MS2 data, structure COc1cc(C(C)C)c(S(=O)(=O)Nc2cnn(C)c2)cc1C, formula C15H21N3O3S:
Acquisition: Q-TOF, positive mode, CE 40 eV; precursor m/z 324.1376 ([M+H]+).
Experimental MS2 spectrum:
strong (>30%): 96.056
medium (5-30%): 135.082 192.061 105.071
weak (<5%): 166.045 148.090 122.074 69.046 181.069 160.019 91.055 209.064 202.099 149.096
CCS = 184.1
